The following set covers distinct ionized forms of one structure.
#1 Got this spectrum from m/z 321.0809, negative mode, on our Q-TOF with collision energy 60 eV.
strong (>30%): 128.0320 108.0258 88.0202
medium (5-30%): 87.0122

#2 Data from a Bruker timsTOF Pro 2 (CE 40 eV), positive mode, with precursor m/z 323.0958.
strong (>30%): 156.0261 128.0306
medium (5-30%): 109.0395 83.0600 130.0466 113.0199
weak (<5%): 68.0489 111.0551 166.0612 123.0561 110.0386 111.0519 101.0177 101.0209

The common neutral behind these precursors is 322.0882 from 321.0809 as [M-H]-, 322.0885 from 323.0958 as [M+H]+.
FORMULA	C14H12F2N4O3
FRAGMENTS	from the [M-H]- precursor, 128.0320 C6H4F2N-; 108.0258 C6H3FN-
SMILES	O=C(NCc1nc(C2CC2)no1)C(=O)Nc1cc(F)cc(F)c1
NAME	N-[(3-cyclopropyl-1,2,4-oxadiazol-5-yl)methyl]-N'-(3,5-difluorophenyl)ethanediamide
